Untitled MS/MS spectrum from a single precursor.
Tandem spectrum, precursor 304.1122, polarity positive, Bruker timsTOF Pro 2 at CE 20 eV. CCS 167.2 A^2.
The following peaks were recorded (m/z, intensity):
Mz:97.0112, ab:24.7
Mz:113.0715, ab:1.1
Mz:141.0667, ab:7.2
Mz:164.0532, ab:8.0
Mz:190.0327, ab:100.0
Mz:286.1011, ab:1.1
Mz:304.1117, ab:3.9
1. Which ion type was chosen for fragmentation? [M+H]+
2. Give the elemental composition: C15H17N3O2S
3. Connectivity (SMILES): O=C(NC1CCCNC1=O)c1cccn1Cc1cccs1
